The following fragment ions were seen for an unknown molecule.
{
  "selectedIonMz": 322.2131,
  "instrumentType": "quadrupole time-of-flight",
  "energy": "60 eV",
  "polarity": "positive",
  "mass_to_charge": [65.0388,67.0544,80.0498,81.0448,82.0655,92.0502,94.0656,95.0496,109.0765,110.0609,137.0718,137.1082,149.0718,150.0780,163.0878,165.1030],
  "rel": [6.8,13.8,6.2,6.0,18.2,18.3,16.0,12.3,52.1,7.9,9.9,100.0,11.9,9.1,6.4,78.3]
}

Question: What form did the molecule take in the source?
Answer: [M+H]+
Question: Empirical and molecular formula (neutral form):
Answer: C17H27N3O3
Question: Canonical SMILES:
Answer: C(NC(=O)COC1CCCCC1)c1c(CC)c(CC)n[nH]c1=O
Question: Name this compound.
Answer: 2-(cyclohexyloxy)-N-[(5,6-diethyl-3-oxo-2,3-dihydropyridazin-4-yl)methyl]acetamide
